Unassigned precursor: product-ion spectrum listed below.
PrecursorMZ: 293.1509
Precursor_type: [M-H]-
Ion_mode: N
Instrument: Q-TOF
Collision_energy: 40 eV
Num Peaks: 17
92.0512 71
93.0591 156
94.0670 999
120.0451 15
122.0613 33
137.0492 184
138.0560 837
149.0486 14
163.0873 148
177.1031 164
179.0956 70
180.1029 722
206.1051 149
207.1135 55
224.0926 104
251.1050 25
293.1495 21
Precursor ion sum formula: C15H21N2O4-
m/z 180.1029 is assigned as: C10H14NO2-
Top-ranked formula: C15H22N2O4
Annotated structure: Cc1[nH]c(C(=O)N2CCOCC2)c(C)c1C(=O)OC(C)C
Identify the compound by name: propan-2-yl 2,4-dimethyl-5-(morpholine-4-carbonyl)-1H-pyrrole-3-carboxylate
